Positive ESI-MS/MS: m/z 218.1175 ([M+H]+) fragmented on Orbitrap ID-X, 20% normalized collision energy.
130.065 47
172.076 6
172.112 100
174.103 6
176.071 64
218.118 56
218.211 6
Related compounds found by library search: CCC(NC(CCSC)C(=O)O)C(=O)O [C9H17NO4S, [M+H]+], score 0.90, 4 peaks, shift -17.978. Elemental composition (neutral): C13H15NO2. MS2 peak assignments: 176.071 C10H10NO2+; 172.112 C12H14N+; 172.076 C11H10NO+; 130.065 C9H8N+. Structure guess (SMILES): CC(C)n1cc(CC(=O)O)c2ccccc21.
